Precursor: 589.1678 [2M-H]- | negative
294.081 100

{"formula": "C14H17NO4S", "precursor_ion": "C28H33N2O8S2-", "fragments": "294.081 C14H16NO4S-", "instrument": "Bruker timsTOF Pro 2", "collision_energy": "20 eV", "ccs": "227.0"}
